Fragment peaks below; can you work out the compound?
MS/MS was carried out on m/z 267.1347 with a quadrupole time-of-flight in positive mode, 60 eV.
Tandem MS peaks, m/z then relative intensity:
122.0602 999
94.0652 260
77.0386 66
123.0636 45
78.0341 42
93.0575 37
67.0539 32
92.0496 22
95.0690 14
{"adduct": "[M+H]+", "formula": "C13H18N2O4", "smiles": "OC(=O)CC1COCCN1C(=O)c1ccc(C)n1C"}
